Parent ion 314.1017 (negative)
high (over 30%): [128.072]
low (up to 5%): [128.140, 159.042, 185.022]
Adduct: [M-H]-
Neutral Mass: 315.1082
Formula: C15H16F3NO3
Name: 1-{2-[3-(trifluoromethyl)phenyl]acetamido}cyclopentane-1-carboxylic acid
Smiles: O=C(Cc1cccc(C(F)(F)F)c1)NC1(C(=O)O)CCCC1
Instrument: Bruker timsTOF Pro 2
Collision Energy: 40 eV
Ccs: 175.2
